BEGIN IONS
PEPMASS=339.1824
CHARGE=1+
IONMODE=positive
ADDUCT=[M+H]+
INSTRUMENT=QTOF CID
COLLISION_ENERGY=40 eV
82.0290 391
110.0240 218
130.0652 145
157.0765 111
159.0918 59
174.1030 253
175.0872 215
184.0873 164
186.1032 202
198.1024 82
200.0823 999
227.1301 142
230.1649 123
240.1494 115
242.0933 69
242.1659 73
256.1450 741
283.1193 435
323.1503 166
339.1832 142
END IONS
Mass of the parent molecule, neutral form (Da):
338.1743
Parent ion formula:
C19H23N4O2+
What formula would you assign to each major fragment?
283.1193 C15H15N4O2+; 256.1450 C15H18N3O+; 200.0823 C11H10N3O+; 174.1030 C10H12N3+; 82.0290 C4H4NO+
Deduce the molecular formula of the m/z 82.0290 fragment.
C4H4NO+
Losses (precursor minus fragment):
C4H8 (butene) to 283.1193
Write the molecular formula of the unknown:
C19H22N4O2
Unsaturation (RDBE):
11
What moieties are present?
amide, benzene ring, pyrazole
Annotated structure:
Cc1cc(C(=O)Nc2c(C)c(C(C)(C)C)nn2-c2ccccc2)on1
Common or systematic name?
N-(3-tert-butyl-4-methyl-1-phenyl-1H-pyrazol-5-yl)-3-methyl-1,2-oxazole-5-carboxamide
